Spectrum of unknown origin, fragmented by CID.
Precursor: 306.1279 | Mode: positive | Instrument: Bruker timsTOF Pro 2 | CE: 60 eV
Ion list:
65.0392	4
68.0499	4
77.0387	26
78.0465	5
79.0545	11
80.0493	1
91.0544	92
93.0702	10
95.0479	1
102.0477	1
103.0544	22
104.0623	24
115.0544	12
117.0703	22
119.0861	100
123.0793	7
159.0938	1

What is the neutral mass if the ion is [M+H]+? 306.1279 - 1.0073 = 305.1206 Da.
Taking C15H19N3O2S from the 40 candidates at 10 ppm (+2.7 ppm error, RDBE 8).
Peak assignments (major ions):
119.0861 C9H11+, loss of C6H9N3O2S
104.0623 C8H8+, loss of C7H12N3O2S
103.0544 C8H7+, loss of C7H13N3O2S
91.0544 C7H7+, loss of C8H13N3O2S; benzyl/tropylium
77.0387 C6H5+, loss of C9H15N3O2S; phenyl
Proposed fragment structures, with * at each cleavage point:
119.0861 *Cc1cc(C)cc(C)c1
104.0623 *c1cc(C)cc(C)c1
103.0544 *c1cc(C)cc(C)c1
So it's Cc1cc(C)cc(CS(=O)(=O)Cc2nc(C3CC3)n[nH]2)c1, which fits C15H19N3O2S.
